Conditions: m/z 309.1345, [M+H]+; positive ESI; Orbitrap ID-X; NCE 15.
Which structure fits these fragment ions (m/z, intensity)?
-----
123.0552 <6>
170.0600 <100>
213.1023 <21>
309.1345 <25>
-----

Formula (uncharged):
C17H16N4O2
Deduced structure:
O=C(NCCn1ncccc1=O)c1ccc(-n2cccc2)cc1
